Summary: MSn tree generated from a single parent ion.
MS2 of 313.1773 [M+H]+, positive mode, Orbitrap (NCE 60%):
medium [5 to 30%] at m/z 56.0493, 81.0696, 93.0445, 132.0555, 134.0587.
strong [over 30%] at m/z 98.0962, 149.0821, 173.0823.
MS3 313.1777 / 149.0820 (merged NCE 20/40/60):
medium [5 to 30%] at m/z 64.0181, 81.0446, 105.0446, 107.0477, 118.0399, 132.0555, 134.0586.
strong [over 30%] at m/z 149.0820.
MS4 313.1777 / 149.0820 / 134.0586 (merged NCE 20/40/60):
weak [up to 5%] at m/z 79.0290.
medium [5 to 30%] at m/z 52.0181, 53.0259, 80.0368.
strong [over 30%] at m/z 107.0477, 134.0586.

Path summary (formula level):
C16H21N6O+, minus C9H12N2O gives C7H9N4+, minus CH3 gives C6H6N4+
Question: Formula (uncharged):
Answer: C16H20N6O
Question: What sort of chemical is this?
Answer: Piperidines / N-acylpiperidines
Question: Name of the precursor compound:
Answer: Tofacitinib
Question: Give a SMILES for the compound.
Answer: CC1CCN(C(=O)CC#N)CC1N(C)c1ncnc2[nH]ccc12
